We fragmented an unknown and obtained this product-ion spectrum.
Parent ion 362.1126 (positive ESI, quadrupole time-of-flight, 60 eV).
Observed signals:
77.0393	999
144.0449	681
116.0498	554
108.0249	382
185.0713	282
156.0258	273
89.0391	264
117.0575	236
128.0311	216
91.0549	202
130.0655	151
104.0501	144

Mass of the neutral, [M+H]+ basis: 362.1126 - 1.0073 = 361.1053 Da
Mass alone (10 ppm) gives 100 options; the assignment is C18H14F3N3O2, error +4.2 ppm, RDBE 12.
Which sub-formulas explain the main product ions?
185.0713 C11H9N2O+, loss of C7H6F3NO
156.0258 C7H4F2NO+, loss of C11H11FN2O
128.0311 C6H4F2N+, loss of C12H11FN2O2
108.0249 C6H3FN+, loss of C12H12F2N2O2
Everything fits N-[2-(difluoromethoxy)-4-fluorophenyl]-3-methyl-1-phenyl-1H-pyrazole-4-carboxamide, C18H14F3N3O2, SMILES Cc1nn(-c2ccccc2)cc1C(=O)Nc1ccc(F)cc1OC(F)F.
